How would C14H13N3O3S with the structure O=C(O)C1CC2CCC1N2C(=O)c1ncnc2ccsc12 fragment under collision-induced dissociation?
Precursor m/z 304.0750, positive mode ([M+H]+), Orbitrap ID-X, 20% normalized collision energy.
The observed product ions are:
> 30 %	180.023 [C7H6N3OS+] 304.075 [C14H14N3O3S+]
5–30 %	79.054 [C6H7+] 107.049 [C7H7O+] 258.069 [C13H12N3OS+] 286.065 [C14H12N3O2S+]
≤ 5 %	124.076 [C7H10NO+]
